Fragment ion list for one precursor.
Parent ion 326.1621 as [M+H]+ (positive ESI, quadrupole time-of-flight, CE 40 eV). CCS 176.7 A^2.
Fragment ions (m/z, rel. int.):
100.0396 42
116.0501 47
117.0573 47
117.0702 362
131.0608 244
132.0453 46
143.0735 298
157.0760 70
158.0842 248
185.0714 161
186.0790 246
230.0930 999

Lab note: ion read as [M+H]+, so M = 326.1621 - 1.0073 = 325.1548 Da.
Mass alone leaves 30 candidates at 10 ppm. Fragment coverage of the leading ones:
C9H21ClFN9O +2.0 ppm, 67%
C17H19N5O2 +2.9 ppm, 100%
C12H20ClN9 +5.5 ppm, 90%
The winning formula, C17H19N5O2, shows a +2.9 ppm deviation and RDBE 11.
Peak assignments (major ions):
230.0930 C12H12N3O2+, loss of C5H8N2
185.0714 C11H9N2O+, loss of C6H11N3O
158.0842 C10H10N2+, loss of C7H10N3O2
157.0760 C10H9N2+, loss of C7H11N3O2
131.0608 C8H7N2+, loss of C9H13N3O2
Substructures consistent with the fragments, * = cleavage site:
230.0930 *Cc1cccc(-c2noc(CCC(N)=O)n2)c1
185.0714 *CCc1nc(-c2cccc(C*)c2)no1
Answer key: 3-(3-{3-[(3,5-dimethyl-1H-pyrazol-1-yl)methyl]phenyl}-1,2,4-oxadiazol-5-yl)propanamide (C17H19N5O2); SMILES C(Cc1nc(-c2cccc(Cn3nc(C)cc3C)c2)no1)C(N)=O
